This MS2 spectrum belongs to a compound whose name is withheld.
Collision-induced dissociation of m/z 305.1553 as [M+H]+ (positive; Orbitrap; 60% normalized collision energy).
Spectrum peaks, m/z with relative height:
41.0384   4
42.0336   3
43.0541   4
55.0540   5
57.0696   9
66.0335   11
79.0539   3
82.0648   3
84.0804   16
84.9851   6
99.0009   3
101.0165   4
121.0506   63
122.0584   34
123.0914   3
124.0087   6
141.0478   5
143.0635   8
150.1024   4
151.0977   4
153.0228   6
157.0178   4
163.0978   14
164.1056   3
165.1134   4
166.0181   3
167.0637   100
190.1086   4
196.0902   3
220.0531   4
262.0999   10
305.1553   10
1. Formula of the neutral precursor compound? C14H20N6S
2. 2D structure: n1c(-c2cc(CC(C)C)[nH]n2)sc2nnc(CC(C)C)n12
3. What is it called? 3-isobutyl-6-(3-isobutyl-1H-pyrazol-5-yl)[1,2,4]triazolo[3,4-b][1,3,4]thiadiazole
